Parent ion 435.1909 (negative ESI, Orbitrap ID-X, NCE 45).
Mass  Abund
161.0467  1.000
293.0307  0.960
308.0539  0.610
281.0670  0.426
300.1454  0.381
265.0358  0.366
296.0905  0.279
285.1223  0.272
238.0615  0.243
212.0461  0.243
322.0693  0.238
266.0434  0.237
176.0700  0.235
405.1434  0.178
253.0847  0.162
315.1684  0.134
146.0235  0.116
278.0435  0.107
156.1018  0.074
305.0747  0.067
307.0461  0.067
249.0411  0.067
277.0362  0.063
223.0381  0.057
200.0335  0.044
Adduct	[M-H]-
Neutral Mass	436.1998
Candidate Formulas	C14H29F4N6O3P (+1.6 ppm), C20H29ClN6O3 (-1.8 ppm), C22H38Cl2O2S (+2.8 ppm), C25H28N2O5 (-3.8 ppm); 82 CHNOPSFCl formulas within 5 ppm
Formula	C25H28N2O5
Fragments	405.1434 C23H21N2O5-, 322.0693 C18H12NO5-, 308.0539 C17H10NO5-, 300.1454 C17H20N2O3-, 296.0905 C17H14NO4-, 285.1223 C16H17N2O3-, 281.0670 C16H11NO4-, 176.0700 C10H10NO2-
Smiles	COc1ccc(-c2c(NC(=O)CN3CCC(C)CC3)oc3ccccc3c2=O)cc1OC
